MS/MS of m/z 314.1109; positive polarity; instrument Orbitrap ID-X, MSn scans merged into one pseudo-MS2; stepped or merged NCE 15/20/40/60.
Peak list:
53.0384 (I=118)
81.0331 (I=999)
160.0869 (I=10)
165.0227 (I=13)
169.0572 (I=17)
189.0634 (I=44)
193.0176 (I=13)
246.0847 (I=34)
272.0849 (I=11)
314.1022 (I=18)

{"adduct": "[M+H]+", "formula": "C14H14F3N3O2", "precursor_ion": "C14H15F3N3O2+", "smiles": "C1CC1c1cc(C(F)(F)F)nn1CC(=O)NCc1ccco1", "name": "2-[5-cyclopropyl-3-(trifluoromethyl)-1H-pyrazol-1-yl]-N-(2-furylmethyl)acetamide"}
